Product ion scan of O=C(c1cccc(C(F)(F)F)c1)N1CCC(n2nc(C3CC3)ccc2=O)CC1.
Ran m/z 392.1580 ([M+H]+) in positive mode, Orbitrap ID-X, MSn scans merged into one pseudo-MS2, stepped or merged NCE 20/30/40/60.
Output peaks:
75.0228(7%)[C6H3+] 80.0129(5%)[C4H2NO+] 113.0397(7%) 123.0352(8%) 125.0197(5%)[C7H3F2+] 137.0708(50%)[C7H9N2O+] 145.0258(55%)[C7H4F3+] 173.0208(100%)[C8H4F3O+] 173.0320(13%) 202.1338(5%)[C12H16N3+] 256.0943(58%)[C13H13F3NO+] 392.1579(60%)[C20H21F3N3O2+]
